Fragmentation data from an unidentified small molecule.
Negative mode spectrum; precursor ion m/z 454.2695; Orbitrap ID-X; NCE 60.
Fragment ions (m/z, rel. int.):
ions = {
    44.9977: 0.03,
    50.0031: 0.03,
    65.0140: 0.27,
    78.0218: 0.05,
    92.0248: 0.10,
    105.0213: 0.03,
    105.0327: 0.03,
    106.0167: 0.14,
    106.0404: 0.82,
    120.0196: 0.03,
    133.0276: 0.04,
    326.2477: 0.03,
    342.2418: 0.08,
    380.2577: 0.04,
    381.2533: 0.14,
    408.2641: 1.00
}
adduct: [M+HCOO]-
neutral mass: 409.2729
precursor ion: C26H36N3O4-
fragments: 408.2641 C25H34N3O2-; 381.2533 C24H33N2O2-; 106.0404 C5H4N3-; 106.0167 C5H2N2O-; 65.0140 C3HN2-
neutral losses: CH2O2 (formic acid from the adduct) to 408.2641
formula: C25H35N3O2
rdbe: 10
groups: ketone; alcohol; nitrile; pyrazole; steroid-type tetracycle
smiles: CC1(O)CCC2C(CCC3C2CCC2(C)C(C(=O)Cn4cc(C#N)cn4)CCC32)C1
name: Zuranolone
